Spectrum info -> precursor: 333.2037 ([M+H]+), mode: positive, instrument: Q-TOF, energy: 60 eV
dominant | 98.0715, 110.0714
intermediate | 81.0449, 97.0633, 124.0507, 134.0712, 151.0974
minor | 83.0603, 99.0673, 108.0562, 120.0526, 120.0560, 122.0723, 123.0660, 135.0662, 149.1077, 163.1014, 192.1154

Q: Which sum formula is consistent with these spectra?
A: C16H24N6O2
Q: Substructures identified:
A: amide, nitrile, urea, pyrazole
Q: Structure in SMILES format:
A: Cc1cc(NC(=O)CNC(=O)NC2CCCCC2)n(CCC#N)n1
